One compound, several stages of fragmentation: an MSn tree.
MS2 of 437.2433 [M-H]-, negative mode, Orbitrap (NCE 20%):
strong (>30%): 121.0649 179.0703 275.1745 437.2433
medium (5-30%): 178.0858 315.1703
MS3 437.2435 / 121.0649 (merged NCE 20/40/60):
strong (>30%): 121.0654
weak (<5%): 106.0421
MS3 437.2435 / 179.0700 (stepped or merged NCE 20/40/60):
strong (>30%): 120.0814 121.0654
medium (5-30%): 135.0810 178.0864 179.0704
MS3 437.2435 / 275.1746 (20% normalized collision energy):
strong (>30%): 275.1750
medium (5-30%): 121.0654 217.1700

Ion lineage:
C26H33N2O4-, minus C10H10O2 gives C16H23N2O2-
{"formula": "C26H34N2O4", "smiles": "Cc1ccc(C)c(OCC(=O)NC2CCCCC2NC(=O)COc2cc(C)ccc2C)c1"}
